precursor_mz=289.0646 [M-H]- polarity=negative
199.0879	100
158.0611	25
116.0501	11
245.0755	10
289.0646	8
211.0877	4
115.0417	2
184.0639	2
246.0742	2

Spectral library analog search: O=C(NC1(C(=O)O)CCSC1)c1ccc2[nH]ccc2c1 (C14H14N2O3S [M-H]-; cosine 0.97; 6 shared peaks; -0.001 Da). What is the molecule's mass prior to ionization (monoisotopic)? 290.0725. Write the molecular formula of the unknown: C14H14N2O3S. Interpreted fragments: 245.0755 C13H13N2OS-; 199.0879 C12H11N2O-; 116.0501 C8H6N-. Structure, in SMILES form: O=C(NC1(C(=O)O)CCSC1)c1ccc2cc[nH]c2c1. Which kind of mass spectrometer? Bruker timsTOF Pro 2. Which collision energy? 20/40/60 eV combined. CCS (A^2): 183.8.
